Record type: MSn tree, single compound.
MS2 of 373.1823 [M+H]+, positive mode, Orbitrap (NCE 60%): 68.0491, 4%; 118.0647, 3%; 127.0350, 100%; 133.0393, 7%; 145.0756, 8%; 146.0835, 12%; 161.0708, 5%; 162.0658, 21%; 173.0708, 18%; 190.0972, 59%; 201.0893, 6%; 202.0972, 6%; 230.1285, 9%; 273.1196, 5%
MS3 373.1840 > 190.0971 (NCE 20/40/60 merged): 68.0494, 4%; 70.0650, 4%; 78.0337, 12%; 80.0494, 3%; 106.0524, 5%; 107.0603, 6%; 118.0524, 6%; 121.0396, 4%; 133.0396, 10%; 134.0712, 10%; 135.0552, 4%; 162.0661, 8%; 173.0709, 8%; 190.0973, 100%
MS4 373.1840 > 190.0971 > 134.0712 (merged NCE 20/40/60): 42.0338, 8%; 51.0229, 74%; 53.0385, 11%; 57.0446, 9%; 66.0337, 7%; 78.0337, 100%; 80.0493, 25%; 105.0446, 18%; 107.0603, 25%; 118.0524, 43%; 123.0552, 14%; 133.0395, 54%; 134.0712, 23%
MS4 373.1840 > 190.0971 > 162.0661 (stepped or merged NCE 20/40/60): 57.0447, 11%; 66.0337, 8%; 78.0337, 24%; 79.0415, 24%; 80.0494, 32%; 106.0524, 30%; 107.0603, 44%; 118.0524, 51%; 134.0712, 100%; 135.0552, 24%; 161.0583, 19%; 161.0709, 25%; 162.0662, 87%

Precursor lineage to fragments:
C20H23F2N4O+ -(C10H11F2N)-> C10H12N3O+ -(C3H4O)-> C7H8N3+
C20H23F2N4O+ -(C10H11F2N)-> C10H12N3O+ -(C2H4)-> C8H8N3O+
1. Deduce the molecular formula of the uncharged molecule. C20H22F2N4O
2. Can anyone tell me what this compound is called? N-CYCLOPROPYL-6-(3-{[(3,4-DIFLUOROPHENYL)METHYL]AMINO}PYRROLIDIN-1-YL)PYRIDINE-3-CARBOXAMIDE
3. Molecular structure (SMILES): O=C(NC1CC1)c1ccc(N2CCC(NCc3ccc(F)c(F)c3)C2)nc1
